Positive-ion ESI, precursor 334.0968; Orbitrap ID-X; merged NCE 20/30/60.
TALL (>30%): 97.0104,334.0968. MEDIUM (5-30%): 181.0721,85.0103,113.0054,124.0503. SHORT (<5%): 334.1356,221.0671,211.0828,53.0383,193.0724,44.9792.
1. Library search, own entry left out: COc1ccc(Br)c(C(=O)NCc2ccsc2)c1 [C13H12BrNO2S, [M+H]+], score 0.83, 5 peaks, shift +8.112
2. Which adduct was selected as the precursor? [M+H]+
3. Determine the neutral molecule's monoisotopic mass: 333.0896
4. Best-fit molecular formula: C14H15N5O3S
5. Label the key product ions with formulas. 221.0671 C9H9N4O3+; 181.0721 C7H9N4O2+; 97.0104 C5H5S+; 85.0103 C4H5S+
6. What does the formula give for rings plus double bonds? 10
7. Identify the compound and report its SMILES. Cn1c(=O)c2c(ncn2CC(=O)NCc2ccsc2)n(C)c1=O
